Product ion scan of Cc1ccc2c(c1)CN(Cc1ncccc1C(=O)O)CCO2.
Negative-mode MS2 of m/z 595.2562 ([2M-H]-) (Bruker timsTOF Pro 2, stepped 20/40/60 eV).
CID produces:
strong (>30%): 297.126
medium (5-30%): 92.051 133.077 253.136
CCS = 235.2
